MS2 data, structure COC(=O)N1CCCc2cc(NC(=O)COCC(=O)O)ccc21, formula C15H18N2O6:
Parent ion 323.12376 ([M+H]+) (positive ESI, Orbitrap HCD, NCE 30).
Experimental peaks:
tall	147.09149 [C9H11N2+] / 187.08641 [C11H11N2O+] / 207.11270 [C11H15N2O2+] / 217.09714 [C12H13N2O2+] / 219.11278 [C12H15N2O2+] / 263.10245 [C13H15N2O4+] / 277.11832 [C14H17N2O4+]
medium	175.08650 [C10H11N2O+]
